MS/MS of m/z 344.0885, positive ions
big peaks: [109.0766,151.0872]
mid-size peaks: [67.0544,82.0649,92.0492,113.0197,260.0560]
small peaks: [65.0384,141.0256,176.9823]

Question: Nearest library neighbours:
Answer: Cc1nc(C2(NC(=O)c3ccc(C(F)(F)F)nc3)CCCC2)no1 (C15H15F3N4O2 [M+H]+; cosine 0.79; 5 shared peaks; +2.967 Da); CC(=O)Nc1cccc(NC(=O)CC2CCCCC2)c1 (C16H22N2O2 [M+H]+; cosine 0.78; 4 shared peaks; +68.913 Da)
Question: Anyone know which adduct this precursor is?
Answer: [M+H]+
Question: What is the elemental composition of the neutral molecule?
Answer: C14H15F2N3O3S
Question: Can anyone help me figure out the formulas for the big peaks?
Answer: 260.0560 C11H12F2NO2S+, 113.0197 C6H3F2+, 67.0544 C5H7+
Question: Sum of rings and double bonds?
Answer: 8
Question: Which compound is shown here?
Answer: 2,5-difluoro-N-[1-(5-methyl-1,2,4-oxadiazol-3-yl)cyclopentyl]benzene-1-sulfonamide
Question: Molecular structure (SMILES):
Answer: Cc1nc(C2(NS(=O)(=O)c3cc(F)ccc3F)CCCC2)no1
Question: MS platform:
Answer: Bruker timsTOF Pro 2
Question: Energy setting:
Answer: 20/40/60 eV combined
Question: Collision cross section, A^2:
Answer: 169.7
